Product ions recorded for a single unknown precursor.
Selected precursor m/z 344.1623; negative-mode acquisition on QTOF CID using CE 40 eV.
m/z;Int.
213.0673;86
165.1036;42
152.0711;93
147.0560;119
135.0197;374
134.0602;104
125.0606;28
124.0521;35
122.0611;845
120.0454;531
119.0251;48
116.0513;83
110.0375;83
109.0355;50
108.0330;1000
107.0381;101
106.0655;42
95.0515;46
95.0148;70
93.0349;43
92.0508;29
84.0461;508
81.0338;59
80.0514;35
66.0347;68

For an [M-H]- ion, the uncharged species has mass 344.1623 + 1.0073 = 345.1696 Da.
Searched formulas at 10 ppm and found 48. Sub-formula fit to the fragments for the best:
C11H23N9O2S +0.1 ppm, 99%
C18H23N3O4 +2.1 ppm, 99%
C13H24ClN7O2 +4.6 ppm, 99%
Fragment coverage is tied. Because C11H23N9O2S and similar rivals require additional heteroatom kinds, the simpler C18H23N3O4 is chosen (+2.1 ppm; RDBE 9).
Diagnostic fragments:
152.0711 C8H10NO2-, loss of C10H12N2O2
147.0560 C8H7N2O-, loss of C10H15NO3
135.0197 C6H3N2O2-, loss of C12H19NO2
134.0602 C8H8NO-, loss of C10H14N2O3
122.0611 C7H8NO-, loss of C11H14N2O3
120.0454 C7H6NO-, loss of C11H16N2O3
108.0330 C5H4N2O-, loss of C13H18NO3
107.0381 C6H5NO-, loss of C12H17N2O3
84.0461 C4H6NO-, loss of C14H16N2O3
Fragment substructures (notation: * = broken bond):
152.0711 *N1CCOC(c2ccco2)C1
135.0197 *Oc1ccc(NC(*)=O)cn1
108.0330 *Nc1ccc(O*)nc1
107.0381 *COc1ccc(*)cn1
Thus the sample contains 2-(furan-2-yl)-N-[6-(2-methylpropoxy)pyridin-3-yl]morpholine-4-carboxamide (C18H23N3O4), drawn as CC(C)COc1ccc(NC(=O)N2CCOC(c3ccco3)C2)cn1.
